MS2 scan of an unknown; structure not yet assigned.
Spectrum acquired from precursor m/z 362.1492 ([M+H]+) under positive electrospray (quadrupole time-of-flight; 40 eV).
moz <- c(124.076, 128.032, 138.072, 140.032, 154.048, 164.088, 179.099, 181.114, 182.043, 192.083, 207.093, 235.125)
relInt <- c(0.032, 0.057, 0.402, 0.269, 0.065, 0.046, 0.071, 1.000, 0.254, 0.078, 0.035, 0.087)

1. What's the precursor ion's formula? C16H20F4N3O2+
2. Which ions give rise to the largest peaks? 182.043 C6H7F3NO2+; 140.032 C4H5F3NO+; 138.072 C5H10F2NO+
3. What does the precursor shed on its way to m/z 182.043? C10H13FN2
4. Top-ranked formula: C16H19F4N3O2
5. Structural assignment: C(=O)(CCNC(=O)CC(F)(F)F)N1CCN(c2ccc(F)cc2)CC1
